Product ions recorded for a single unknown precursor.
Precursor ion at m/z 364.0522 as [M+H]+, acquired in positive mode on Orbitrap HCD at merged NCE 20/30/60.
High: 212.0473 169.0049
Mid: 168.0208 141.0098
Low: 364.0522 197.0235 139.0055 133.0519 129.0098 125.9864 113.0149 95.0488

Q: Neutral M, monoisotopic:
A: 363.0444
Q: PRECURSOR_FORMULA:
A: C16H15ClN3O3S+
Q: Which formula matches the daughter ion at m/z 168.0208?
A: C8H7ClNO+
Q: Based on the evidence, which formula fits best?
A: C16H14ClN3O3S
Q: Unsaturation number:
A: 11
Q: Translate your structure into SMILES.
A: COc1cc(Cl)ccc1C(=O)NCCn1cnc2ccsc2c1=O
